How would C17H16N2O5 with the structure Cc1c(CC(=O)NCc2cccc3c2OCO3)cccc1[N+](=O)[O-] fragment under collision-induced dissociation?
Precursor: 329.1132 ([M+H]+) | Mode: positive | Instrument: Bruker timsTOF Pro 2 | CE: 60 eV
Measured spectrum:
77.040 77
79.055 21
91.055 2
103.055 4
105.034 37
135.045 100
